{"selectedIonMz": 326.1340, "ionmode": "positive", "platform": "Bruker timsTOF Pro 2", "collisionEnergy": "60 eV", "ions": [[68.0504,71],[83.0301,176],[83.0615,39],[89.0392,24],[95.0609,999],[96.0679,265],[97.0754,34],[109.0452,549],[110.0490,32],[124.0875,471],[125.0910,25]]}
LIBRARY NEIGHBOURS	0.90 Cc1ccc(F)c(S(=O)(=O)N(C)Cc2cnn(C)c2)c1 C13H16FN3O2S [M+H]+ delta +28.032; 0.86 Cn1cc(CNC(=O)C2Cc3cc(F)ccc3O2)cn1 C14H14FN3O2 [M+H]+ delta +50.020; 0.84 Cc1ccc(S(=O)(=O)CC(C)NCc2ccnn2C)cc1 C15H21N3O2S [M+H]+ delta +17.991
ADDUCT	[M+H]+
CANDIDATE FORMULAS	C15H20FN3O2S (+2.1 ppm), C20H17F2NO (-3.4 ppm), C7H16F5N7O2 (-5.7 ppm), C15H17F2N3O3 (+9.0 ppm), C12H22Cl2FN5 (+9.5 ppm); 46 CHNOPSFCl formulas within 10 ppm
FORMULA	C15H20FN3O2S
PRECURSOR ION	C15H21FN3O2S+
FRAGMENTS	109.0452 C7H6F+; 95.0609 C5H7N2+; 68.0504 C4H6N+
DIAGNOSTIC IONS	109.0452 = fluorobenzyl
GROUPS	sulfonamide, benzene ring, pyrazole, aryl fluoride
SMILES	Cc1cc(F)cc(S(=O)(=O)N(CCC)Cc2cnn(C)c2)c1
NAME	3-fluoro-5-methyl-N-[(1-methyl-1H-pyrazol-4-yl)methyl]-N-propylbenzene-1-sulfonamide
